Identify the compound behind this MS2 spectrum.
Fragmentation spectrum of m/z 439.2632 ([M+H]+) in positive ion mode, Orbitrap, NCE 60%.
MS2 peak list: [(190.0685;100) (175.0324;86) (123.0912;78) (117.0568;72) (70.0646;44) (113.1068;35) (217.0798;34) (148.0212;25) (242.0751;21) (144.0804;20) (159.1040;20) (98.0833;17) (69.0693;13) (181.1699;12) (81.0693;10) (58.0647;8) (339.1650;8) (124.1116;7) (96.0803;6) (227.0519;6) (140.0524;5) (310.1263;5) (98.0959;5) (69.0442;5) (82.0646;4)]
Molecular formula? C24H34N6S. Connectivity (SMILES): CC(C)c1ccc(-c2cn3nc(N4CCC(CN5CCN(C)CC5)CC4)sc3n2)cc1.
